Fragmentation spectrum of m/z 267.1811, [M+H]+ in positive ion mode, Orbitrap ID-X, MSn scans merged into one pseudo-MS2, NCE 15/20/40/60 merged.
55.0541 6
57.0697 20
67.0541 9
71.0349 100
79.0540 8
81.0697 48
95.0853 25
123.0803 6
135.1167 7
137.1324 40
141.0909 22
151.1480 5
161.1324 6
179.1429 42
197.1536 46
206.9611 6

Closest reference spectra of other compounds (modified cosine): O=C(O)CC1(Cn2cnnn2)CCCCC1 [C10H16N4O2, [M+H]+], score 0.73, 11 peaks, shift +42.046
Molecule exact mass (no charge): 266.1743
What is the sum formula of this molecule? C13H22N4O2
Major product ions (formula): 197.1536 C12H21O2+, 179.1429 C12H19O+, 141.0909 C8H13O2+, 137.1324 C10H17+, 95.0853 C7H11+, 81.0697 C6H9+, 71.0349 CH3N4+, 57.0697 C4H9+
Which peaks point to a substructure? 57.0697 = butyl cation
Canonical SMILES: CC(C)(C)C1CCC(CC(=O)O)(n2cnnn2)CC1
